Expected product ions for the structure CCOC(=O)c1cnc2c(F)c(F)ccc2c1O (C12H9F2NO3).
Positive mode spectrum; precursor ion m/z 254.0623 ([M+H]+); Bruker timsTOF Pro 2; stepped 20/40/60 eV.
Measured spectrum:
30-100%: 152.0310 [C8H4F2N+]; 208.0210 [C10H4F2NO2+]
5-30%: 125.0202; 164.0310 [C9H4F2N+]; 180.0260 [C9H4F2NO+]
0-5%: 105.0140; 132.0247 [C8H3FN+]; 226.0314 [C10H6F2NO3+]; 254.0629 [C12H10F2NO3+]
Ion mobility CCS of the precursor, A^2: 147.4
